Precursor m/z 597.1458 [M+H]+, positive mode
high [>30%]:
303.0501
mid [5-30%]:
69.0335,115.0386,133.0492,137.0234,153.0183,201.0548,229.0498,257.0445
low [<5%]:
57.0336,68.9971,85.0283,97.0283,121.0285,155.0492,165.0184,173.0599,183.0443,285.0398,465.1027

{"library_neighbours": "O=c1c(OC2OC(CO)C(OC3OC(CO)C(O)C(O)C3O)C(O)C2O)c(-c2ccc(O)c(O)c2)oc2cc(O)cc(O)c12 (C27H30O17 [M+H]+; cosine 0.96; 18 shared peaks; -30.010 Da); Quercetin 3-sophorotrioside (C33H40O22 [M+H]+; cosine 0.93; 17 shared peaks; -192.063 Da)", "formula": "C26H28O16", "fragments": "303.0501 C15H11O7+, 153.0183 C7H5O4+, 137.0234 C7H5O3+", "diagnostic_ions": "153.0183 = flavonoid A-ring RDA ion (1,3A+)", "class": "Phenylpropanoids and polyketides > Flavonoids > Flavonoid glycosides", "smiles": "O=c1c(OC2OC(CO)C(O)C(O)C2OC2OCC(O)(CO)C2O)c(-c2ccc(O)c(O)c2)oc2cc(O)cc(O)c12", "main_family": "Asteraceae", "instrument": "Orbitrap ID-X, MSn scans merged into one pseudo-MS2", "collision_energy": "merged NCE 15/20/40/60"}
